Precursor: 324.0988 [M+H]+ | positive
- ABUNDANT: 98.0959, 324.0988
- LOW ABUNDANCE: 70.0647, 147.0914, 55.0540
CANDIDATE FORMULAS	C12H16F3N3O2S (0.0 ppm), C11H15F2N3O6 (-4.2 ppm), C9H18ClN7O2S (-4.9 ppm); 29 CHNOPSFCl formulas within 5 ppm
FORMULA	C12H16F3N3O2S
NAME	N-(1-methylpiperidin-4-yl)-2-(trifluoromethyl)pyridine-3-sulfonamide
SMILES	CN1CCC(NS(=O)(=O)c2cccnc2C(F)(F)F)CC1
INSTRUMENT	Orbitrap ID-X
COLLISION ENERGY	NCE 20
